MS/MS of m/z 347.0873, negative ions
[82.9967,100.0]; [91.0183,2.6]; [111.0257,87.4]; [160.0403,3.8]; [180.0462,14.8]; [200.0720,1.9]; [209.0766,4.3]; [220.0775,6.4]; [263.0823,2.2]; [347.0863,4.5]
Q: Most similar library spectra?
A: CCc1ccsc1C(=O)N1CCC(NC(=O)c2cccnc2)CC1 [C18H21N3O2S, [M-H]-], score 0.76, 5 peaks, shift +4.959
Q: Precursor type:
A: [M-H]-
Q: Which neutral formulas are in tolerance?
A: C17H17FN2O3S (+0.5 ppm), C14H22Cl2N4S (+1.0 ppm), C12H17F5N2O2S (+4.3 ppm), C14H16ClF3N4O (-5.4 ppm); 107 CHNOPSFCl formulas within 10 ppm
Q: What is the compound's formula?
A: C17H17FN2O3S
Q: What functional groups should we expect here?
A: amide, phenol, benzene ring, thiophene, aryl fluoride
Q: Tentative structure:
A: O=C(c1cccs1)N1CCCN(C(=O)c2c(O)cccc2F)CC1
Q: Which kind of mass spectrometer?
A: Bruker timsTOF Pro 2
Q: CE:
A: 40 eV
Q: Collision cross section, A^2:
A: 179.0
